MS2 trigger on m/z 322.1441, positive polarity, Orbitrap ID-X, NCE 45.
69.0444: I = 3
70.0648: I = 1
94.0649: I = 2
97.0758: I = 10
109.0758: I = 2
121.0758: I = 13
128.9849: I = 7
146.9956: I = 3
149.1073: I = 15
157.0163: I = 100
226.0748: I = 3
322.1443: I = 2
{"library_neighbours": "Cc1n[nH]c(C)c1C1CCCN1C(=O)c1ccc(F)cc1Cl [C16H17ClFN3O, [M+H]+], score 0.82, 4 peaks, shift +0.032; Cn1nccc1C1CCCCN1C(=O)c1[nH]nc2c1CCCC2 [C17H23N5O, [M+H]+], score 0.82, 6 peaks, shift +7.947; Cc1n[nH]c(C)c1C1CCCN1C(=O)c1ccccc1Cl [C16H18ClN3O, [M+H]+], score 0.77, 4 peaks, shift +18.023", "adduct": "[M+H]+", "neutral_mass": "321.1356", "formula": "C15H20ClN5O", "precursor_ion": "C15H21ClN5O+", "rdbe": "8", "name": "5-[1-(4-CHLORO-1-ETHYL-1H-PYRAZOLE-5-CARBONYL)PYRROLIDIN-2-YL]-1-ETHYL-1H-PYRAZOLE", "smiles": "CCn1nccc1C1CCCN1C(=O)c1c(Cl)cnn1CC"}
